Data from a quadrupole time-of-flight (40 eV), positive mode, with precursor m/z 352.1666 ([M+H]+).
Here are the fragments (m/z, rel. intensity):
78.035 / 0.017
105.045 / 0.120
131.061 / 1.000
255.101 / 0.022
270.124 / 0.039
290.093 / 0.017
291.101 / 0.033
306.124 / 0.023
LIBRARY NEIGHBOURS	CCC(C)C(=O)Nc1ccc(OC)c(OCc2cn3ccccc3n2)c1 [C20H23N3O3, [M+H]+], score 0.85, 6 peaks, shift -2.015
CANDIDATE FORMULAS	C13H27ClN5O2P (+0.7 ppm), C19H26ClNO3 (-2.3 ppm), C20H21N3O3 (+2.9 ppm), C17H22F5NO (-8.1 ppm); 52 CHNOPSFCl formulas within 10 ppm
FORMULA	C20H21N3O3
SMILES	COc1ccc(NC(=O)C2CCC2)cc1OCc1cn2ccccc2n1
NAME	N-[3-({imidazo[1,2-a]pyridin-2-yl}methoxy)-4-methoxyphenyl]cyclobutanecarboxamide
